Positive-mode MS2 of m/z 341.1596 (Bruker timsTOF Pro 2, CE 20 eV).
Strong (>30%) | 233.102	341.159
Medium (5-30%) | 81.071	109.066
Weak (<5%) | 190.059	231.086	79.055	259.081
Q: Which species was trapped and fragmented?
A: [M+H]+
Q: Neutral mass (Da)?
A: 340.1511
Q: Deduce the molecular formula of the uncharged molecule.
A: C16H19F3N4O
Q: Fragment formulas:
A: 233.102 C9H12F3N4+; 109.066 C7H9O+; 81.071 C6H9+
Q: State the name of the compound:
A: 2-[4-(cyclohex-3-ene-1-carbonyl)piperazin-1-yl]-4-(trifluoromethyl)pyrimidine
Q: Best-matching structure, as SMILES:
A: O=C(C1CC=CCC1)N1CCN(c2nccc(C(F)(F)F)n2)CC1
